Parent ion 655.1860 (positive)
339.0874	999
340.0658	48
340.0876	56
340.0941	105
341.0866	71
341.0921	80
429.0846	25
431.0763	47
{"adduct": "[2M+Na]+", "formula": "C15H16N4O2S", "instrument": "Bruker timsTOF Pro 2", "collision_energy": "20 eV"}
